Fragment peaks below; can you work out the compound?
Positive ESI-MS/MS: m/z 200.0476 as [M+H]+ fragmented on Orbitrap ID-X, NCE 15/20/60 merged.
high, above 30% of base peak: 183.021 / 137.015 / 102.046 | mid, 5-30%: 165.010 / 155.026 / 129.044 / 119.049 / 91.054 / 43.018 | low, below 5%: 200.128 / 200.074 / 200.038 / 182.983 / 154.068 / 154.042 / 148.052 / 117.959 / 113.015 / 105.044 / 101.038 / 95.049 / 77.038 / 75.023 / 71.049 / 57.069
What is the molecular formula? C9H10ClNO2
What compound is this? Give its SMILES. O=C(O)C(C)(N)c1ccc(Cl)cc1
